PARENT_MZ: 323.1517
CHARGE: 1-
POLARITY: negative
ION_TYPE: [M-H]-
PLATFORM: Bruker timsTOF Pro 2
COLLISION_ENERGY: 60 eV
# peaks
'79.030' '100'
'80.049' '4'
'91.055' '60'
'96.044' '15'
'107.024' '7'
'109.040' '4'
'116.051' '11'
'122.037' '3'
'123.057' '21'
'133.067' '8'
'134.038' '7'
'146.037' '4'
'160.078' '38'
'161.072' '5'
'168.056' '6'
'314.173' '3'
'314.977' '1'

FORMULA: C18H20N4O2
SMILES: Cc1ccccc1C(=O)NC1CCN(C(=O)c2cncnc2)CC1
